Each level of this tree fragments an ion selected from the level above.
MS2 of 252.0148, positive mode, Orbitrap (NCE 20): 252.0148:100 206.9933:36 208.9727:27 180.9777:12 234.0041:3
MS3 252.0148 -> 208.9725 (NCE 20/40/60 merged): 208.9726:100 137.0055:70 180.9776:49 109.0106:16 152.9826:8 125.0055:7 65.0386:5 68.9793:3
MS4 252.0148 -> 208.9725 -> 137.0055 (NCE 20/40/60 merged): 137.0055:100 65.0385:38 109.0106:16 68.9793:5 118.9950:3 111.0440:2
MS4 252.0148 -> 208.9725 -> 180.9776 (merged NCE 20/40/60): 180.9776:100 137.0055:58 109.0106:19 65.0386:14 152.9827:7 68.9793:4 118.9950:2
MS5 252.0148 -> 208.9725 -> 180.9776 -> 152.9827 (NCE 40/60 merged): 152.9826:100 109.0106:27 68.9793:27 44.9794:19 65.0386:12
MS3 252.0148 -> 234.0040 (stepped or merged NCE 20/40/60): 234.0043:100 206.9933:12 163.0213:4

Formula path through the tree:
C11H10NO2S2+ -(C2H5N)-> C9H5O2S2+ -(CO)-> C8H5OS2+ -(CO)-> C7H5S2+
C11H10NO2S2+ -(H2O)-> C11H8NOS2+
Which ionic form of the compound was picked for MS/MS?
[M+H]+
Candidate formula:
C11H9NO2S2
Q: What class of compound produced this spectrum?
Organoheterocyclic compounds > Benzothiophenes > 1-benzothiophenes
Write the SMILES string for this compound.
O=C1NCCSc2c1sc1ccc(O)cc21
Name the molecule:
kb NB 142-70
